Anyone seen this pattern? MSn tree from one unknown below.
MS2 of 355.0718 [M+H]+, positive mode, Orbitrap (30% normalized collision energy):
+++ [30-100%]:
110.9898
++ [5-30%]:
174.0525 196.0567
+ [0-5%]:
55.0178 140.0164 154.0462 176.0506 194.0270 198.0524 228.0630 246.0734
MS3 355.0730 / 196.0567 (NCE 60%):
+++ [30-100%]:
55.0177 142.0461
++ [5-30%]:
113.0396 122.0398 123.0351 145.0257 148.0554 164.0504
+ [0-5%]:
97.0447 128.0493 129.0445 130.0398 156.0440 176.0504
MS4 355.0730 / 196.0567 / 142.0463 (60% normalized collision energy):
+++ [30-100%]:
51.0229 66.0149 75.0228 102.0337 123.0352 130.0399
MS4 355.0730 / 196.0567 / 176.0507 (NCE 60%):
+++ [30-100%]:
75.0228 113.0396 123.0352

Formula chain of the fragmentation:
C16H14F3N2O2S+, minus C6H6FNOS gives C10H8F2NO+, minus C3H2O gives C7H6F2N+
C16H14F3N2O2S+, minus C6H6FNOS gives C10H8F2NO+, minus FH gives C10H7FNO+
{"formula": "C16H13F3N2O2S", "smiles": "O=C(Nc1ccccc1C(F)(F)F)C1CN(C(=O)c2cccs2)C1"}
